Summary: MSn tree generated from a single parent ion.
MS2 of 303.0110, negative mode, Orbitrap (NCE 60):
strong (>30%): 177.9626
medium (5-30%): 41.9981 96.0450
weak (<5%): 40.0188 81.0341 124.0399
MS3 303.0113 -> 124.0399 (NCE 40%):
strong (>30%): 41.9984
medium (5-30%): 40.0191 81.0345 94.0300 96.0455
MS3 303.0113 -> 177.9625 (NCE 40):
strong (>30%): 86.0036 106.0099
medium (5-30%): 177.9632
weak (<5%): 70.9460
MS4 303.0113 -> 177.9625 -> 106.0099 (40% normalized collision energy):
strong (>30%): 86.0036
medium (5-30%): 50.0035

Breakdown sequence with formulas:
C12H10Cl2FN2O2- -(C6H4Cl2FN)-> C6H6NO2-
C12H10Cl2FN2O2- -(C6H7NO2)-> C6H3Cl2FN- -(Cl2H2)-> C6HFN-
Question: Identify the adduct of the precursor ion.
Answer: [M-H]-
Question: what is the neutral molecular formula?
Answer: C12H11Cl2FN2O2
Question: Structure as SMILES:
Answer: O=C1CCCC(C(=O)Nc2cc(Cl)c(F)c(Cl)c2)N1
